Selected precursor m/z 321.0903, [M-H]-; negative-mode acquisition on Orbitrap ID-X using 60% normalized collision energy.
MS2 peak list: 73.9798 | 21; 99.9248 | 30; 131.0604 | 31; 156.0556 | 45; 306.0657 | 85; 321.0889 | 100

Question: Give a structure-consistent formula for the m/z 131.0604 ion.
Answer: C8H7N2-
Question: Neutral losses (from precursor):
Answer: CH3 (a methyl radical) to 306.0657
Question: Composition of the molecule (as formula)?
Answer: C18H15ClN4
Question: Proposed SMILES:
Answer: Cc1cc2c(cc1Cl)Nc1cc(-c3ccccc3)nnc1N2C
